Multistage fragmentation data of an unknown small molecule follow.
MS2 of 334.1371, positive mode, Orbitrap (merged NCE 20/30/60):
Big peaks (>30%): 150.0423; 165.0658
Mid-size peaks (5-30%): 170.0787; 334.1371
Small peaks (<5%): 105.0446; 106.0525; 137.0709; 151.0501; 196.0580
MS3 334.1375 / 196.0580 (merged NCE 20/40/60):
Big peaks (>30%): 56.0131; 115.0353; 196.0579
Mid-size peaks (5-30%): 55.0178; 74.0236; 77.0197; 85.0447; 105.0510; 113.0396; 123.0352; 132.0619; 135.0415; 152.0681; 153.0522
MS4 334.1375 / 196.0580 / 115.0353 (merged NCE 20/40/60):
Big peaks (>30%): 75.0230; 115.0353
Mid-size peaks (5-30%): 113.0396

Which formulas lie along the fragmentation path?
C14H19F3N3O3+, minus C7H10N2O gives C7H9F3NO2+, minus CH4FNO2 gives C6H5F2+
So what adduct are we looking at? [M+H]+
Formula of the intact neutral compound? C14H18F3N3O3
Structure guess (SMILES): COc1ncc(C)cc1NC(=O)N1CCC(O)(C(F)(F)F)CC1
Q: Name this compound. 4-hydroxy-N-(2-methoxy-5-methylpyridin-3-yl)-4-(trifluoromethyl)piperidine-1-carboxamide
